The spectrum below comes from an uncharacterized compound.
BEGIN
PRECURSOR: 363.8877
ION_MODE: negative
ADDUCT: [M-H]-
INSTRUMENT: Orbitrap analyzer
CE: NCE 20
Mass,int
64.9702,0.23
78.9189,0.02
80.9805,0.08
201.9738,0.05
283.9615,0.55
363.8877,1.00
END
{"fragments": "283.9615 C11H7ClNO2S2-; 201.9738 C7H5ClNO2S-; 80.9805 C4HS-; 64.9702 HO2S-", "neutral_losses": "BrH (hydrogen bromide) to 283.9615", "formula": "C11H9BrClNO2S2", "name": "5-bromo-N-(4-chlorobenzyl)-2-thiophenesulfonamide", "smiles": "c1(CNS(=O)(=O)c2ccc(Br)s2)ccc(Cl)cc1"}
